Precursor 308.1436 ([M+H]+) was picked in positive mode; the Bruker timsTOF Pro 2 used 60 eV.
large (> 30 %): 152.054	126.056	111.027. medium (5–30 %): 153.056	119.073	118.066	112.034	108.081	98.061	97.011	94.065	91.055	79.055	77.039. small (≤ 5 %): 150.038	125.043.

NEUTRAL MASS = 307.1354
PRECURSOR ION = C15H22N3O2S+
FRAGMENTS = 152.054 C8H10NS+; 150.038 C8H8NS+; 126.056 C6H8NO2+; 98.061 C5H8NO+
FORMULA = C15H21N3O2S
RDBE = 7
GROUPS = imide; tertiary amine; thiazole
SMILES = CN(CCN1C(=O)CCC1=O)Cc1nc2c(s1)CCCC2
NAME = 1-(2-{methyl[(4,5,6,7-tetrahydro-1,3-benzothiazol-2-yl)methyl]amino}ethyl)pyrrolidine-2,5-dione
